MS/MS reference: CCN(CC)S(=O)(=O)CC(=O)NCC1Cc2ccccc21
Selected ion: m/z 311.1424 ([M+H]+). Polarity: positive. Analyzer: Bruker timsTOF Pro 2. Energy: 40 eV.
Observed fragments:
74.0972 5%
86.0973 2%
91.0549 41%
115.0548 53%
117.0704 100%
129.0704 3%
132.0810 3%
134.0979 2%
136.0431 9%
146.0971 3%
178.0538 3%
180.9880 5%
181.9905 5%
